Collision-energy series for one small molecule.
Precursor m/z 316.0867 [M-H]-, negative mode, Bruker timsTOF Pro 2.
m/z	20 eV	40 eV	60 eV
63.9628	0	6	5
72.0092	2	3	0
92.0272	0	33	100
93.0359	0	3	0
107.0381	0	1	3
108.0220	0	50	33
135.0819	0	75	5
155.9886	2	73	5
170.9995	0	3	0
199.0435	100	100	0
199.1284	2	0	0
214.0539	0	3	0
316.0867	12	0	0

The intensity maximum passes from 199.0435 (C9H11O3S-) at low energy to 92.0272 (C6H4O-) at high energy.
1. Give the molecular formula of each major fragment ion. 199.0435 C9H11O3S-; 155.9886 C6H4O3S-; 135.0819 C9H11O-; 92.0272 C6H4O-
2. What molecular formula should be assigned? C13H19NO6S
3. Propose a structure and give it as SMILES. CC(C)Oc1ccc(S(=O)(=O)NC(C(=O)O)C(C)O)cc1
